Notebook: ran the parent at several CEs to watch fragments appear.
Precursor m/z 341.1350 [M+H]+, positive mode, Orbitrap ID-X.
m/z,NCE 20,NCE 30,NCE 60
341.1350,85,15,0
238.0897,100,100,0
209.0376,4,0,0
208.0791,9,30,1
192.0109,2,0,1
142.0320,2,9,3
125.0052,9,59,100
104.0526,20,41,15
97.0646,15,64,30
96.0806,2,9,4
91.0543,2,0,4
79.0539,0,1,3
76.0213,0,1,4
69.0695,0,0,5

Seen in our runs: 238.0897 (C12H16NO2S+) tops the low-energy scan, 125.0052 (C6H5OS+) tops the high-energy scan.
{"fragments": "238.0897 C12H16NO2S+, 208.0791 C11H14NOS+, 125.0052 C6H5OS+, 104.0526 C4H10NS+, 97.0646 C6H9O+", "formula": "C16H24N2O2S2", "smiles": "Cc1csc(C(=O)NCC2(N3CCSCC3)CCOCC2)c1"}
